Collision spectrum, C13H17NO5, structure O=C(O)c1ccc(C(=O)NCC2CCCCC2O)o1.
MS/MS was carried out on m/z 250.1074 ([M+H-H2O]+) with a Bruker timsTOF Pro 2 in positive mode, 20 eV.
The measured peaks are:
# intense
156.0301 [C6H6NO4+]	95.0863 [C7H11+]	139.0034 [C6H3O4+]	168.0295 [C7H6NO4+]
# moderate
250.1083 [C13H16NO4+]	67.0568
# faint
145.1017	95.0124 [C5H3O2+]
Collision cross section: 164.2
